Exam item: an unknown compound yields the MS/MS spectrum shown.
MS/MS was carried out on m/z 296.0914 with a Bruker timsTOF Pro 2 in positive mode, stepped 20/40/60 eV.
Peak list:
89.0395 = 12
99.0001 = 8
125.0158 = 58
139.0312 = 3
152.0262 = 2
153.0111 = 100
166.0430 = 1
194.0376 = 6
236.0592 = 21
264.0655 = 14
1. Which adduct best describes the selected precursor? [M+H]+
2. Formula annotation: C12H14ClN5O2
3. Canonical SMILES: COCC(NC(=O)c1ccc(C)c(Cl)c1)c1nnn[nH]1
